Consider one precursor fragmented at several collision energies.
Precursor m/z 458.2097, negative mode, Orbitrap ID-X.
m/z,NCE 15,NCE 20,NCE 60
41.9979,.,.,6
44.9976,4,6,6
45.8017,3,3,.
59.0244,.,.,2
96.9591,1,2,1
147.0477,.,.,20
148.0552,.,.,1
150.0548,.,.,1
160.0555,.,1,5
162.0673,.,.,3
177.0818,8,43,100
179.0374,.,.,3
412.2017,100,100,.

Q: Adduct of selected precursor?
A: [M+HCOO]-
Q: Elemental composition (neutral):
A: C23H28FN3O3
Q: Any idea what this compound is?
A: 1-[1-(3,4-dimethoxyphenyl)-2-methylpropyl]-3-[2-(5-fluoro-1H-indol-3-yl)ethyl]urea
Q: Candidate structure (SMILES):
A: C(Cc1c[nH]c2ccc(F)cc12)NC(=O)NC(c1ccc(OC)c(OC)c1)C(C)C
